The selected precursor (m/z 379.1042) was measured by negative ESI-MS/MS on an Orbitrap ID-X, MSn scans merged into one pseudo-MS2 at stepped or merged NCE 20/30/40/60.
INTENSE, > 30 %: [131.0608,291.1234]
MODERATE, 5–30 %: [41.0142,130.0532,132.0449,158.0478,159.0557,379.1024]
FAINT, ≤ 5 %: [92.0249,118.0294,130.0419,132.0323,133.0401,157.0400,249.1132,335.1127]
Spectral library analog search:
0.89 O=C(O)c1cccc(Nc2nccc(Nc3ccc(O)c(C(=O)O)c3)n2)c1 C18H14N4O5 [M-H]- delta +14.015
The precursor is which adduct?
[M-H]-
What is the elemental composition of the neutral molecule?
C19H16N4O5
Can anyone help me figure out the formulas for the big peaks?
335.1127 C18H15N4O3-; 291.1234 C17H15N4O-; 132.0449 C8H6NO-; 118.0294 C7H4NO-; 92.0249 C4H2N3-
How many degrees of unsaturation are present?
14
Structure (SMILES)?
O=C(O)Cc1ccc(Nc2nccc(Nc3ccc(O)c(C(=O)O)c3)n2)cc1
